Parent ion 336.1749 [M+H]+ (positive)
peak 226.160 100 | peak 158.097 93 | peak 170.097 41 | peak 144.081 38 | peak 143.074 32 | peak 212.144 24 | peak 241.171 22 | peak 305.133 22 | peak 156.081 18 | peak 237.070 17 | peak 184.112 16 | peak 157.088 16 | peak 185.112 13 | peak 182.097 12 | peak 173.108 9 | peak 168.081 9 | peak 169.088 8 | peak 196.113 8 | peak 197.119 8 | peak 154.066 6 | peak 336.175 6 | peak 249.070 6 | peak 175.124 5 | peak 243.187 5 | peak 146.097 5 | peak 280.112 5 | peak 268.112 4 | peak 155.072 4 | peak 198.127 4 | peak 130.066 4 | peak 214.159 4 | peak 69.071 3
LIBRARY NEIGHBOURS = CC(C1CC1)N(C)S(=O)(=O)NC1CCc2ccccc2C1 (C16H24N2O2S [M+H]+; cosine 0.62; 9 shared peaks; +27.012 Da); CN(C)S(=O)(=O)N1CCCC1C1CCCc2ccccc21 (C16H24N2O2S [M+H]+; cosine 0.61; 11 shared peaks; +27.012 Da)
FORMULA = C17H25N3O2S
SMILES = Cc1cccc2[nH]cc(CCNS(=O)(=O)N(C)C(C)C3CC3)c12
INSTRUMENT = Bruker timsTOF Pro 2
COLLISION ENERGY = 20/40/60 eV combined
CCS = 174.2
